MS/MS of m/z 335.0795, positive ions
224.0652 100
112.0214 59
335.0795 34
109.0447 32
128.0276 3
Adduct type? [M+H]+
Formulas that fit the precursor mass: C15H15FN4S2 (0.0 ppm), C16H21Cl2FS (-0.8 ppm), C12H19ClF3O3P (+2.9 ppm), C19H14ClF3 (-4.2 ppm), C11H24Cl2N2OS2 (+4.5 ppm); 48 CHNOPSFCl formulas within 5 ppm
Formula: C15H15FN4S2
Telltale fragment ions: 109.0447 = fluorobenzyl
Molecular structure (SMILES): Cc1nnc(SCc2ccccc2F)n1NCc1cccs1
Instrument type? Orbitrap ID-X
Collision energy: NCE 20
